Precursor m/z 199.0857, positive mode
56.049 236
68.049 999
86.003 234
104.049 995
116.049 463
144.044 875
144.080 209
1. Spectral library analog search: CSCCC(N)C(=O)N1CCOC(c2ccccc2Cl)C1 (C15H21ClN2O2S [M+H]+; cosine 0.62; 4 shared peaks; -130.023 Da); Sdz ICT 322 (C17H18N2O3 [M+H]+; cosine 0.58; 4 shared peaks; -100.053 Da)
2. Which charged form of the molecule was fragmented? [M+H-H2O]+
3. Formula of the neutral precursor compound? C12H12N2O2
4. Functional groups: carboxylic acid; benzene ring; imidazole
5. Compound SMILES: CCc1[nH]c(-c2ccccc2)nc1C(=O)O
6. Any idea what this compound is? 5-ethyl-2-phenyl-1H-imidazole-4-carboxylic acid
7. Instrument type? Orbitrap ID-X
8. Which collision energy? NCE 45%
